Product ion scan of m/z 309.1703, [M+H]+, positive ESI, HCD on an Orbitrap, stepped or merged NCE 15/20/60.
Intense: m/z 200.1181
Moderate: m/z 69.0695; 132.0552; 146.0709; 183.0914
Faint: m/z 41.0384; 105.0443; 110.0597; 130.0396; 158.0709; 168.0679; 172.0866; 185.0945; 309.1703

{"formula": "C18H20N4O", "smiles": "Cc1cnccc1OCC1CCN(c2cccnc2C#N)CC1"}
